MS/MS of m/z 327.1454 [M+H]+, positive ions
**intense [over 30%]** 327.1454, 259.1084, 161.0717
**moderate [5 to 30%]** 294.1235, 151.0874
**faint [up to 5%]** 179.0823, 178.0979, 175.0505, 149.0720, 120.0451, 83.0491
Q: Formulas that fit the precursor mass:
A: C17H18N4O3 (+0.7 ppm), C14H22ClF3N2O (+2.6 ppm), C11H20F2N4O5 (-6.3 ppm), C10H23FN6OS2 (+6.9 ppm), C9H19FN6O6 (+9.5 ppm); 47 CHNOPSFCl formulas within 10 ppm
Q: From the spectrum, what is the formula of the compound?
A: C17H18N4O3
Q: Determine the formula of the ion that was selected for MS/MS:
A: C17H19N4O3+
Q: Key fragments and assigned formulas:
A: 259.1084 C14H15N2O3+, 161.0717 C9H9N2O+, 151.0874 C8H11N2O+
Q: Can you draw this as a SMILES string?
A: COc1ccccc1-c1noc(C2OCCC2Cn2ccnc2)n1
Q: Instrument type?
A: Bruker timsTOF Pro 2
Q: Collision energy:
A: 20 eV
Q: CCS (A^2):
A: 168.5
